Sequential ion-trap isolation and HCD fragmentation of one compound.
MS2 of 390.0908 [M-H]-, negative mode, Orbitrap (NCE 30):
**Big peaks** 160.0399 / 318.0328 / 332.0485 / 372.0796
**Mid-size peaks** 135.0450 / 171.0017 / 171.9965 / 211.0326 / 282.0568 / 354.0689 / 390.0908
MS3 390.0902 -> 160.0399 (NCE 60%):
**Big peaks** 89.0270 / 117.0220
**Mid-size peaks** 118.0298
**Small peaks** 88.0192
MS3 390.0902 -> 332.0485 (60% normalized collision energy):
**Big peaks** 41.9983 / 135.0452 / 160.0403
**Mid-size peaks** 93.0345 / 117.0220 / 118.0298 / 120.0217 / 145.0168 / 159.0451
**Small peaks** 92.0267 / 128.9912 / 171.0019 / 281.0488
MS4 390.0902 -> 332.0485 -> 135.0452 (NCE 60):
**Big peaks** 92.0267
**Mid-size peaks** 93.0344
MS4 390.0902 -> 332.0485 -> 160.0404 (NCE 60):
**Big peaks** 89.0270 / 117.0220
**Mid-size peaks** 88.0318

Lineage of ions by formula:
C20H18ClFNO4- -(C11H12ClFO2)-> C9H6NO2-
Candidate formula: C20H19ClFNO4. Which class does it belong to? 1-benzopyrans. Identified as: Tonabersat. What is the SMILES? CC(=O)c1ccc2c(c1)C(NC(=O)c1ccc(F)c(Cl)c1)C(O)C(C)(C)O2.
